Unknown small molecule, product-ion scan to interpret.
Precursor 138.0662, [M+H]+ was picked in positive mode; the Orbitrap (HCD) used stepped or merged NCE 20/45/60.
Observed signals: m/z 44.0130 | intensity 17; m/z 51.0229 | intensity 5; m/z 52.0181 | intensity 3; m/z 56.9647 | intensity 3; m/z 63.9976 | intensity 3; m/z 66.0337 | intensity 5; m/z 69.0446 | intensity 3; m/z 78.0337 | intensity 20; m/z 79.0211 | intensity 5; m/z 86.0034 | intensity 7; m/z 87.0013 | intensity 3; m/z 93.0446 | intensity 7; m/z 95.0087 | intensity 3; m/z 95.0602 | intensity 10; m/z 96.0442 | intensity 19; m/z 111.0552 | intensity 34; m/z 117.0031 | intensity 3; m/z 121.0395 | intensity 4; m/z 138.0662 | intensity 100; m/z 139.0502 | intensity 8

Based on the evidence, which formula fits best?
C6H7N3O
Groups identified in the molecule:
amide; aniline nitrogen; pyridine
Chemical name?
6-aminonicotinamide
Structure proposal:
NC(=O)c1ccc(N)nc1
